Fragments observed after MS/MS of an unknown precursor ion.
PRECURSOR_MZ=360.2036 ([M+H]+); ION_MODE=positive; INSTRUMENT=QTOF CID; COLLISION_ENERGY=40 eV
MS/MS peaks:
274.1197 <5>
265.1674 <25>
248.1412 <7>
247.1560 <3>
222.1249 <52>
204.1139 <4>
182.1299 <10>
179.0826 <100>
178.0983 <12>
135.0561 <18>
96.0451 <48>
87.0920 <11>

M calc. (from [M+H]+): 360.2036 - 1.0073 = 359.1963 Da
40 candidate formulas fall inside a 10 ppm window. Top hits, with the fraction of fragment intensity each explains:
C15H26FN5O4 -1.6 ppm, 100%
C18H25N5O3 +1.6 ppm, 100%
C12H26N9O2P +4.5 ppm, 100%
Fragment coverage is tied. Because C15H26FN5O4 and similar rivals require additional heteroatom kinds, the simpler C18H25N5O3 is chosen (+1.6 ppm; RDBE 9).
Product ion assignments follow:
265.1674 C13H21N4O2+, loss of C5H5NO
222.1249 C11H16N3O2+, loss of C7H10N2O
179.0826 C9H11N2O2+, loss of C9H15N3O
135.0561 C7H7N2O+, loss of C11H19N3O2
96.0451 C5H6NO+, loss of C13H20N4O2
Pieces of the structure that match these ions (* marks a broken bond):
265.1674 *N1CCN(C(=O)c2n[nH]c3c2CC(C)OC3C)CC1
179.0826 *C(=O)c1n[nH]c2c1CC(C)OC2C
96.0451 *Cc1ncoc1C
The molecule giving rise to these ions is Cc1ocnc1CN1CCN(C(=O)c2n[nH]c3c2CC(C)OC3C)CC1 (C18H25N5O3).
